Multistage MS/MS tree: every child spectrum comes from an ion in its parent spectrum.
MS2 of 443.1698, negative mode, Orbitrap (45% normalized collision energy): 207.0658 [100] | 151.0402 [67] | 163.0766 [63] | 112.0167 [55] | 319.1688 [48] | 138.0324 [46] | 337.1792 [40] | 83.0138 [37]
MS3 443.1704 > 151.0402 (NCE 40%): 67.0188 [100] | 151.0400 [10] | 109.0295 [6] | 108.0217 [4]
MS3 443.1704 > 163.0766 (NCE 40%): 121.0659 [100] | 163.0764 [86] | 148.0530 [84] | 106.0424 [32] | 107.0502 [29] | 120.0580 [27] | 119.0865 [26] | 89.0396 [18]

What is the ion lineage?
C24H27O8- -(C16H20O5)-> C8H7O3-
C24H27O8- -(C14H16O6)-> C10H11O2-
Question: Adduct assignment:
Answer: [M-H]-
Question: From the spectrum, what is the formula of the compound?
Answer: C24H28O8
Question: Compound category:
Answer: Organoheterocyclic compounds / Furopyrans
Question: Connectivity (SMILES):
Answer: CC1OC2OC(=O)C3(C)CC4=C(CO)C5=C(CC(=O)C4(C)C(C1=O)C23)C(C)(C)OC(=O)C5
Question: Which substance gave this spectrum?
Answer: Purpurogenolide E
Question: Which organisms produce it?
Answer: Penicillium purpurogenum
